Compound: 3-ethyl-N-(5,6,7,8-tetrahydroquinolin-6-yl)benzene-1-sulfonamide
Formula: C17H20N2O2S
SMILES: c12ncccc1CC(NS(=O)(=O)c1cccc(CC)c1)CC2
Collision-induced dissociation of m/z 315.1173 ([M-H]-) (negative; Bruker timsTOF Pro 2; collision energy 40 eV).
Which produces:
184.044 100 C8H10NO2S-
120.081 40 C8H10N-
169.033 23 C8H9O2S-
210.059 9 C10H12NO2S-
79.981 4 H2NO2S-
105.071 4 C8H9-
121.065 2
CCS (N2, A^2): 177.5
